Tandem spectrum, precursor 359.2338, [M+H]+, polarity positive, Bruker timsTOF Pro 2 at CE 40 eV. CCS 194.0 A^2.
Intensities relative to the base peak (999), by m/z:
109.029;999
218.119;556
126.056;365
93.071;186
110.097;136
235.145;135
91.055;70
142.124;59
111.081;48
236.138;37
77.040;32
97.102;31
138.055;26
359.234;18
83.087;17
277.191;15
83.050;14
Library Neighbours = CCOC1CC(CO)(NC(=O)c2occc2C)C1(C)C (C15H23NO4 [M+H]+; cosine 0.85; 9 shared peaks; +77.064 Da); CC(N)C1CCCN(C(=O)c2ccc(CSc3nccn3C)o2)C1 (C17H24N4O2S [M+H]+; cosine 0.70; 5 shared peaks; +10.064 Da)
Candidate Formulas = C21H30N2O3 (+2.5 ppm), C20H35ClO3 (-2.6 ppm), C16H30F4N2O2 (+6.1 ppm), C21H33ClF2 (+7.4 ppm); 29 CHNOPSFCl formulas within 10 ppm
Formula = C21H30N2O3
Groups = amide; pyrrolidine; furan
Smiles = CCC1(C)CC(C(=O)NC23CCCC2N(C(=O)c2cc(C)co2)CC3)C1
